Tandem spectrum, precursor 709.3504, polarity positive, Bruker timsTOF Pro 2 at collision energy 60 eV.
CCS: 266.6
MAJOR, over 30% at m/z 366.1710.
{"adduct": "[2M+Na]+", "formula": "C18H22FN5O", "precursor_ion": "C36H44F2N10NaO2+", "rdbe": "10"}
